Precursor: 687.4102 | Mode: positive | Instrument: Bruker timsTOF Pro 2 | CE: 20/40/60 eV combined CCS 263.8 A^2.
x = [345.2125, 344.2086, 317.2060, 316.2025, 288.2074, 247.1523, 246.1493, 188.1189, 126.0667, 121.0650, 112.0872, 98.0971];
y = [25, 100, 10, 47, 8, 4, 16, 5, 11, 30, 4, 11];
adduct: [2M+H]+
formula: C18H25N5O2
smiles: CCc1nnnn1CC(=O)N1CCCCCC1c1ccc(OC)cc1
